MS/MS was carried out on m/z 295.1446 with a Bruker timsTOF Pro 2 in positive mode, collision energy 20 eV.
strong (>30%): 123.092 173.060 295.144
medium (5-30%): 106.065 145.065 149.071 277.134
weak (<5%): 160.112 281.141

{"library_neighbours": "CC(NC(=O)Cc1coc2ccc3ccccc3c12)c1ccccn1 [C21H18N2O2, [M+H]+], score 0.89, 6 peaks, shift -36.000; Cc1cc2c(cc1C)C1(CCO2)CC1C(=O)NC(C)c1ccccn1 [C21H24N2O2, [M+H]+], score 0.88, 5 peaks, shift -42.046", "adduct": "[M+H]+", "formula": "C18H18N2O2", "fragments": "277.134 C18H17N2O+; 173.060 C11H9O2+; 123.092 C7H11N2+", "smiles": "c12cc(C)ccc1c(CC(=O)NCc1cc(C)ccn1)co2"}
